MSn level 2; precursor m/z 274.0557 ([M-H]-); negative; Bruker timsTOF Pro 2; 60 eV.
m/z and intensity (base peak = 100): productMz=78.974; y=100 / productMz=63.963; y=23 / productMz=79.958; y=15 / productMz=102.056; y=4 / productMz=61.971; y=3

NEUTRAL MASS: 275.0628
PRECURSOR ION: C11H13FNO4S-
FRAGMENTS: 79.958 O3S-, 78.974 HNO2S-, 63.963 O2S-
FORMULA: C11H14FNO4S
RDBE: 5
GROUPS: carboxylic acid; sulfonamide; benzene ring; aryl fluoride
SMILES: O=C(O)CCCNS(=O)(=O)Cc1ccc(F)cc1
